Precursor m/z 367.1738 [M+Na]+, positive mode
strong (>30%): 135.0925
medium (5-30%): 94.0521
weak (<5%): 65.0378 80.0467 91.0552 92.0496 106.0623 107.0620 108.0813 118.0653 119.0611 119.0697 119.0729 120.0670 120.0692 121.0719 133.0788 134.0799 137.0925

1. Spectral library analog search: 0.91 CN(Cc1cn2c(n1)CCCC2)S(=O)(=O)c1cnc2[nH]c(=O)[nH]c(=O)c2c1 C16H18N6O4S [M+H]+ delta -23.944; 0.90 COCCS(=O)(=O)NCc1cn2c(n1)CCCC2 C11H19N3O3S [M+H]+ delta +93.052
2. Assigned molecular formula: C18H24N4O3
3. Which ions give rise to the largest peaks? 135.0925 C8H11N2+
4. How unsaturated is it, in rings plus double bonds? 9
5. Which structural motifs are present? amide, piperidine, pyrrolidine, pyrimidine
6. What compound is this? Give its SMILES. O=c1cc(C(=O)NCC2CC3CCC(C2)N3C(=O)C2CC2)nc(C)[nH]1
7. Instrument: Bruker timsTOF Pro 2
8. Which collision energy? 60 eV
9. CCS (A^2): 191.3
